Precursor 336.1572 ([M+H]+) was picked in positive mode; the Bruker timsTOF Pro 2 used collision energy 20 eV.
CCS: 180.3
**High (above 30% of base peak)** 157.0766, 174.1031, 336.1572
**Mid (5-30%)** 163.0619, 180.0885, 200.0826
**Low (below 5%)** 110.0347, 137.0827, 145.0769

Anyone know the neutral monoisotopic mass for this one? 335.1495
Which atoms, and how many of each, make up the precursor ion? C17H18N7O+
Note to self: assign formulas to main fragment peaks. 180.0885 C7H10N5O+, 174.1031 C10H12N3+, 157.0766 C10H9N2+
Suggest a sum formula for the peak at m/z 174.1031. C10H12N3+
Single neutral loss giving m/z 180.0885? C10H8N2
Assigned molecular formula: C17H17N7O
Equivalents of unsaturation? 13
Functional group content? nitrile, urea, benzene ring, imidazole, pyrazole
Can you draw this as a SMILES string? N#CCCn1ccc(NC(=O)NCc2ncc(-c3ccccc3)[nH]2)n1
